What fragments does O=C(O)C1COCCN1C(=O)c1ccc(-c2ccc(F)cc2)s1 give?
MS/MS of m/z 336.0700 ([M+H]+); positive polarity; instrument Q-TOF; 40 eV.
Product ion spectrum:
133.0453 (26), 177.0174 (6), 205.0126 (100)
Collision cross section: 175.9
